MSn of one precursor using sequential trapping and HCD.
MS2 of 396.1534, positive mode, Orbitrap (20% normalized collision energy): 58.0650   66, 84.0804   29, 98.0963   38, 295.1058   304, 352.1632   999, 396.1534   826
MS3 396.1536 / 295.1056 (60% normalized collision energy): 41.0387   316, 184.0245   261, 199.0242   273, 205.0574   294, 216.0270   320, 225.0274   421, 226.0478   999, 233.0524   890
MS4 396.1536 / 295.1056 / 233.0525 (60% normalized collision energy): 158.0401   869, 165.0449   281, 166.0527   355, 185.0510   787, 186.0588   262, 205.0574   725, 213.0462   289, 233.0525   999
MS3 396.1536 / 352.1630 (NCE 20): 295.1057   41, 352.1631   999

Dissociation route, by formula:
C19H21F3N3O3+, minus C4H7NO2 gives C15H14F3N2O+, minus C3H7F gives C12H7F2N2O+
C19H21F3N3O3+, minus CO2 gives C18H21F3N3O+
ADDUCT	[M+H]+
FORMULA	C19H20F3N3O3
CLASS	Organoheterocyclic compounds > Quinolines and derivatives > Quinoline carboxylic acids
SMILES	CC1CN(c2c(F)c(F)c3c(=O)c(C(=O)O)cn(C4CC4)c3c2F)CC(C)N1
NAME	Orbifloxacin
